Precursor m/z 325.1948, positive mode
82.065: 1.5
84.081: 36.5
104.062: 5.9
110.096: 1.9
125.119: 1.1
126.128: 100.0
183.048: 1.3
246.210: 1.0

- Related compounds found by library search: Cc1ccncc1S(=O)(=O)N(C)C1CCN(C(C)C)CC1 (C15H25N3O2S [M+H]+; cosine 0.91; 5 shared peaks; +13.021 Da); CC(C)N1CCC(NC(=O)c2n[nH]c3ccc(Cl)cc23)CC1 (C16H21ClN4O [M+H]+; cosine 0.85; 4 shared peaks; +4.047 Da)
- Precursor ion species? [M+H]+
- Which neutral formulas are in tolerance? C25H24 (-0.9 ppm), C17H28N2O2S (+1.2 ppm), C12H29ClN6S (+3.8 ppm); 26 CHNOPSFCl formulas within 10 ppm
- Write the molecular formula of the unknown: C17H28N2O2S
- Key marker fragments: 84.081 = tetrahydropyridinium (piperidine type)
- What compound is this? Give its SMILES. CC(C)N1CCC(NCc2ccc(CS(C)(=O)=O)cc2)CC1
- Instrument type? Bruker timsTOF Pro 2
- Collision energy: 40 eV
- Collision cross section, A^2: 168.7
